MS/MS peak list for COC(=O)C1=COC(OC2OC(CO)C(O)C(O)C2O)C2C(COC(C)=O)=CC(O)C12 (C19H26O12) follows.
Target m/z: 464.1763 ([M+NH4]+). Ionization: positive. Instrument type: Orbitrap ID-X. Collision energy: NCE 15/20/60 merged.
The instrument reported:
79.0540 3 C6H7+
91.0541 28 C7H7+
119.0491 63 C8H7O+
129.0334 4 C9H5O+
147.0442 60 C9H7O2+
161.0597 3 C10H9O2+
165.0549 5 C9H9O3+
175.0395 7 C10H7O3+
179.0708 20 C10H11O3+
189.0551 28 C11H9O3+
207.0657 100 C11H11O4+
235.0607 6 C12H11O5+
249.0763 28 C13H13O5+
267.0868 52 C13H15O6+
429.1402 3 C19H25O11+
